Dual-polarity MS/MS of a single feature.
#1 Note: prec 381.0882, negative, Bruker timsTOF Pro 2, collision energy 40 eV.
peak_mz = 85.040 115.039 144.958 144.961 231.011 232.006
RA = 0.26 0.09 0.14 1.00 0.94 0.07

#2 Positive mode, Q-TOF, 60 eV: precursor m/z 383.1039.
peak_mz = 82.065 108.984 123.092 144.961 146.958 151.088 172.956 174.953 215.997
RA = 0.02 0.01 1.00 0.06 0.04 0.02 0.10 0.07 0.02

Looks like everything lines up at 382.0955 from 381.0882 as [M-H]-, 382.0966 from 383.1039 as [M+H]+ neutral.
1. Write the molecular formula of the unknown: C17H20Cl2N4O2
2. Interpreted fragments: from the [M-H]- precursor, 231.011 C9H9Cl2N2O-, 144.961 C6H3Cl2-, 85.040 C3H5N2O-
3. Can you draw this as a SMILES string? Cc1nn(C)c(C)c1CC(=O)NCCNC(=O)c1ccc(Cl)c(Cl)c1
